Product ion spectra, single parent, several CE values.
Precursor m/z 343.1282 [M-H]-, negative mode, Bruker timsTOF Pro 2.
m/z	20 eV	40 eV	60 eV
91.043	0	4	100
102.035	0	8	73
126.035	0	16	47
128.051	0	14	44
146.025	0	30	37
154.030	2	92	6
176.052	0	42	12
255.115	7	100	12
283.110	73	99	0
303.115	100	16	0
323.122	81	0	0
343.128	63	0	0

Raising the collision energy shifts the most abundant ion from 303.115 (C16H16FN2O3-) to 91.043 (C6H5N-).
- Product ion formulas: 323.122 C16H17F2N2O3-; 303.115 C16H16FN2O3-; 283.110 C16H15N2O3-; 176.052 C10H7FNO-; 154.030 C10H4NO-; 146.025 C8H4NO2-; 128.051 C9H6N-; 126.035 C9H4N-
- Composition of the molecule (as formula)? C16H19F3N2O3
- Propose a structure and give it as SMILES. C(=O)(OC1CCNCC1)c1ccc(NC(=O)CCC(F)(F)F)cc1
- What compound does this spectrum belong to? piperidin-4-yl 4-(4,4,4-trifluorobutanamido)benzoate
